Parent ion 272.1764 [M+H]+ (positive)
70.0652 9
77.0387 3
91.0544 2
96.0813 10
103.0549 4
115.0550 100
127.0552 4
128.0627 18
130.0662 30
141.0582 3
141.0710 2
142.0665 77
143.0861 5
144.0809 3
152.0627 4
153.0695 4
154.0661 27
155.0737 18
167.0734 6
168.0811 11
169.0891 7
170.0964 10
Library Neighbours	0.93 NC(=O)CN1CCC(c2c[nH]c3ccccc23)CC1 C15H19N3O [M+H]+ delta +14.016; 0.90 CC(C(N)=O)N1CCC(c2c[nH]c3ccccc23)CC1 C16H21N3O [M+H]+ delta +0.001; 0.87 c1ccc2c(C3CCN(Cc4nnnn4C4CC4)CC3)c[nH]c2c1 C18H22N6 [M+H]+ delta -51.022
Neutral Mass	271.1685
Candidate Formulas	C16H21N3O (+2.4 ppm), C10H23F2N3O3 (-6.0 ppm), C11H21F4N3 (+7.2 ppm); 9 CHNOPSFCl formulas within 10 ppm
Formula	C16H21N3O
Fragments	142.0665 C10H8N+, 130.0662 C9H8N+, 115.0550 C9H7+
Groups	amide, tertiary amine, benzene ring, indole, piperidine
Smiles	CNC(=O)CN1CCC(c2c[nH]c3ccccc23)CC1
Instrument	Bruker timsTOF Pro 2
Collision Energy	60 eV
Ccs	170.1
